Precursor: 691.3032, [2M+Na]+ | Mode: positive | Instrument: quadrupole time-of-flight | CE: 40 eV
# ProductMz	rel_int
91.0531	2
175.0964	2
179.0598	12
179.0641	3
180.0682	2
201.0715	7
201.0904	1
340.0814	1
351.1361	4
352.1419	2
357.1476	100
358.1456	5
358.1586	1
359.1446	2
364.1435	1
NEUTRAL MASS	334.1576
FORMULA	C15H22N6OS
FRAGMENTS	357.1476 C15H22N6NaOS+
RDBE	8
NAME	1-[1-(4-methyl-1,3-thiazol-2-yl)propyl]-3-{2-methyl-5H,6H,7H,8H-[1,2,4]triazolo[1,5-a]pyridin-8-yl}urea
SMILES	CCC(NC(=O)NC1CCCn2nc(C)nc21)c1nc(C)cs1
